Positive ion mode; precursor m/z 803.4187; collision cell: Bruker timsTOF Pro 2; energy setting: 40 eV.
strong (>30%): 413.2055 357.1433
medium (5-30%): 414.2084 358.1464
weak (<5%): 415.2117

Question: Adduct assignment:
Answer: [2M+Na]+
Question: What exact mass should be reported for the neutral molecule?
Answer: 390.2155
Question: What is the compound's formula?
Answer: C21H30N2O5
Question: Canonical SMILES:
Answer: CC1CCN(C(=O)C(C)OC(=O)c2cccc(NC(=O)OC(C)(C)C)c2)CC1
Question: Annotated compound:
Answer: 1-(4-methylpiperidin-1-yl)-1-oxopropan-2-yl 3-{[(tert-butoxy)carbonyl]amino}benzoate
